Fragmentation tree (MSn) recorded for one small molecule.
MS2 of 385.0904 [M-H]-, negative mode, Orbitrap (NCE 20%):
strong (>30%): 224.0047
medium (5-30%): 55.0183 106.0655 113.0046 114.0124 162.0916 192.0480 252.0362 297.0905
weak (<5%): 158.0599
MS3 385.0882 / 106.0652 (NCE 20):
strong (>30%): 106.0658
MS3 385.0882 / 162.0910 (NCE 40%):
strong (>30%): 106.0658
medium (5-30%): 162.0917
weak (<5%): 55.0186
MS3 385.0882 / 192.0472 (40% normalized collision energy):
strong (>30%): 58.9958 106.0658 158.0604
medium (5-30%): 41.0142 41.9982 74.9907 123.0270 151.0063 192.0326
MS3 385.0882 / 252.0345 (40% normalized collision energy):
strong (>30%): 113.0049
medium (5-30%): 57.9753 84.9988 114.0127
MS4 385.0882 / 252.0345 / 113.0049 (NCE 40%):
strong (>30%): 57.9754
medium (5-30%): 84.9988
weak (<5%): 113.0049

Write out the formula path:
C19H18ClN4OS-, minus C12H10ClN3OS gives C7H8N-
{"formula": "C19H19ClN4OS", "smiles": "Cc1ccc(NC(=O)C(C)Sc2nnc(C)n2-c2cccc(Cl)c2)cc1"}
